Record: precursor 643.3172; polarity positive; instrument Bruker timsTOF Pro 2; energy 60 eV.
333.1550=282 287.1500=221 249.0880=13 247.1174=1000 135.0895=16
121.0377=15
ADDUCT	[2M+Na]+
FORMULA	C14H22N4O4
SMILES	CCC(C(=O)O)N1CCN(CC(=O)Nc2cc(C)on2)CC1
NAME	2-(4-{[(5-methyl-1,2-oxazol-3-yl)carbamoyl]methyl}piperazin-1-yl)butanoic acid
